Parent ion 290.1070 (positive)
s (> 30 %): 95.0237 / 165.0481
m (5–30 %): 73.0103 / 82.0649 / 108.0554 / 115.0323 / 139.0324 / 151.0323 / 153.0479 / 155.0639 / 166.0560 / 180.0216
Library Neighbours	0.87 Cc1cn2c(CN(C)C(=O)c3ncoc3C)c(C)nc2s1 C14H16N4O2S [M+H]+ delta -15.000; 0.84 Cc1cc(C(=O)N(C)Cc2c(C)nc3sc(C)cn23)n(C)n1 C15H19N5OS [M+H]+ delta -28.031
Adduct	[M+H]+
Candidate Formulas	C13H15N5OS (0.0 ppm), C7H14F3N5O4 (-0.2 ppm), C14H21Cl2NO (-1.0 ppm), C11H17FN3O3P (+2.0 ppm), C11H22Cl2FNO2 (-5.0 ppm); 18 CHNOPSFCl formulas within 5 ppm
Formula	C13H15N5OS
Fragments	165.0481 C8H9N2S+, 139.0324 C6H7N2S+, 95.0237 C4H3N2O+
Smiles	c12nc(C)c(CN(C)C(=O)c3cn[nH]c3)n1cc(C)s2
Instrument	Orbitrap ID-X
Collision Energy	NCE 60
